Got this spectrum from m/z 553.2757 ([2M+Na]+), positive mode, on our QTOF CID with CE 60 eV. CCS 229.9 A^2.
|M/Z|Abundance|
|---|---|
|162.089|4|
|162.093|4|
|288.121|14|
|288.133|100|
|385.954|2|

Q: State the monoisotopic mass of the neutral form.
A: 265.1426
Q: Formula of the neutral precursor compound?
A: C13H19N3O3
Q: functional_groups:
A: carboxylic acid, amide, piperidine, pyrazole
Q: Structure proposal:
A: Cn1cc(C(=O)N2CCCCC2CCC(=O)O)cn1
Q: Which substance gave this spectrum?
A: 3-[1-(1-methyl-1H-pyrazole-4-carbonyl)piperidin-2-yl]propanoic acid
